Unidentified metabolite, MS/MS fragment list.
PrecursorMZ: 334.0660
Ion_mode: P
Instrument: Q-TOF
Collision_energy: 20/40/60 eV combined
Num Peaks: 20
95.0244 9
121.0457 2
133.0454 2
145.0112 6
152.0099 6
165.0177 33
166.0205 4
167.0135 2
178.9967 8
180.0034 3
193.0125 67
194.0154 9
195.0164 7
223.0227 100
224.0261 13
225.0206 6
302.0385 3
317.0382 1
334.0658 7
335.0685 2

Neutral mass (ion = [M+H]+): 334.0660 - 1.0073 = 333.0587 Da.
Accurate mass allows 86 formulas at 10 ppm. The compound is C15H12FN3O3S (+1.2 ppm, 11 rings plus double bonds).
Top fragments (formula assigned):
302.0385 C14H9FN3O2S+, loss of methanol (CH4O)
223.0227 C11H8FO2S+, loss of C4H5N3O
193.0125 C10H6FOS+, loss of C5H7N3O2
178.9967 C9H4FOS+, loss of C6H9N3O2
165.0177 C9H6FS+, loss of C6H7N3O3
145.0112 C9H5S+, loss of C6H8FN3O3
95.0244 C4H3N2O+, loss of C11H10FNO2S
Putative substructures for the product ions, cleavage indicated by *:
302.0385 *C(=O)c1sc2cccc(F)c2c1CNC(=O)c1cnc[nH]1
223.0227 *Cc1c(C(=O)OC)sc2cccc(F)c12
193.0125 *Cc1c(C(*)=O)sc2cccc(F)c12
178.9967 *C(=O)c1sc2cccc(F)c2c1*
Pretty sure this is methyl 4-fluoro-3-{[(1H-imidazol-5-yl)formamido]methyl}-1-benzothiophene-2-carboxylate, C15H12FN3O3S, SMILES COC(=O)c1sc2cccc(F)c2c1CNC(=O)c1cnc[nH]1.
